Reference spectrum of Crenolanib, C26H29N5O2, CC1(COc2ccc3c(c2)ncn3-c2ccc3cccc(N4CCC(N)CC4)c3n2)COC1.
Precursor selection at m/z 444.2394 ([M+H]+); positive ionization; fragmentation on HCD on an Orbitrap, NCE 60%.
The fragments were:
mz,intensity,formula
155.060,21,C10H7N2+
261.090,26,
289.109,40,C17H13N4O+
301.108,100,C18H13N4O+
327.124,19,C20H15N4O+
342.147,19,
355.155,22,C22H19N4O+
373.166,34,C22H21N4O2+
